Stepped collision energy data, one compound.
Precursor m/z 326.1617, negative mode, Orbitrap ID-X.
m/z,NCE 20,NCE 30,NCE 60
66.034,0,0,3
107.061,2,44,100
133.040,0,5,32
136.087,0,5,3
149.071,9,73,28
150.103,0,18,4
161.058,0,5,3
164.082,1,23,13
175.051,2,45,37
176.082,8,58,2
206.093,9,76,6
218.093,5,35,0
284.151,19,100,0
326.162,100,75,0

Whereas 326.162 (C17H20N5O2-) is the most intense fragment under gentle conditions, 107.061 (C6H7N2-) prevails under harsh ones.
- What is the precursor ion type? [M-H]-
- For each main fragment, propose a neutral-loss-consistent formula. 284.151 C15H18N5O-; 218.093 C11H12N3O2-; 206.093 C10H12N3O2-; 176.082 C9H10N3O-; 175.051 C9H7N2O2-; 164.082 C8H10N3O-; 150.103 C8H12N3-; 149.071 C8H9N2O-
- MolecularFormula: C17H21N5O2
- Compound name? N-(3-acetamidophenyl)-2-{7-methyl-2H,4H,5H,6H,7H-pyrazolo[4,3-c]pyridin-5-yl}acetamide
- Structure, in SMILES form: CC(=O)Nc1cccc(NC(=O)CN2Cc3cn[nH]c3C(C)C2)c1
